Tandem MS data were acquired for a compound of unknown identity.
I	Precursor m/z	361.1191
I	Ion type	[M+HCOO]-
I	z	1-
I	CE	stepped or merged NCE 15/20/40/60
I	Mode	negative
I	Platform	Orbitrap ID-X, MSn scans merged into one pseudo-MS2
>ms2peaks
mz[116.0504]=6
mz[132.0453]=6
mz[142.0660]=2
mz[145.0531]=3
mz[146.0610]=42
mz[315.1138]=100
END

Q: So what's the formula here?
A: C20H16N2O2
Q: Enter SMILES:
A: Cc1ccc2onc(CC(=O)Nc3ccc4ccccc4c3)c2c1
Q: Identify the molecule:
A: 2-(5-methyl-1,2-benzisoxazol-3-yl)-N-(2-naphthyl)acetamide
